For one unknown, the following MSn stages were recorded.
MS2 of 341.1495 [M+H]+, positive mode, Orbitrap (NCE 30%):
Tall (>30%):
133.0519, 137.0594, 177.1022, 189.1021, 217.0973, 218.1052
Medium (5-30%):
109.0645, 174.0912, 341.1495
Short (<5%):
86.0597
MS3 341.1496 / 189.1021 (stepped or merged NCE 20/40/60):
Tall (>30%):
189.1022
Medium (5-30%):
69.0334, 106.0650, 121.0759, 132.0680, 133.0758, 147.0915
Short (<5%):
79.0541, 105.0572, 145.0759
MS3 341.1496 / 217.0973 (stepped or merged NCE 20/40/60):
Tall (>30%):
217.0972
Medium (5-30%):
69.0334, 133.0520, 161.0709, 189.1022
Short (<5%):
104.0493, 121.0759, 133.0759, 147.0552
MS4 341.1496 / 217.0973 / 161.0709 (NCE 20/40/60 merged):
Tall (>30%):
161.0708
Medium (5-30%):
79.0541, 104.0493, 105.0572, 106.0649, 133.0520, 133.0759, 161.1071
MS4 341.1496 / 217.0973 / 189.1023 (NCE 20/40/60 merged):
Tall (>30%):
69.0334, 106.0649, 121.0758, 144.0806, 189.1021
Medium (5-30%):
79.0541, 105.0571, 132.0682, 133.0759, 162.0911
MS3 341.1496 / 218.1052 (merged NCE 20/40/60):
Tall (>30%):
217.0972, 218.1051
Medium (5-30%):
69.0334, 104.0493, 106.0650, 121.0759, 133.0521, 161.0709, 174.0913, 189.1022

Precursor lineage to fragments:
C19H21N2O4+, minus C8H8O3 gives C11H13N2O+
C19H21N2O4+, minus C7H8O2 gives C12H13N2O2+, minus C3H4O gives C9H9N2O+
C19H21N2O4+, minus C7H8O2 gives C12H13N2O2+, minus CO gives C11H13N2O+
C19H21N2O4+, minus C7H7O2 gives C12H14N2O2+
1. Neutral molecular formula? C19H20N2O4
2. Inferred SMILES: c1(OC)ccc(OCC(=O)Nc2ccc(N3CCCC3=O)cc2)cc1
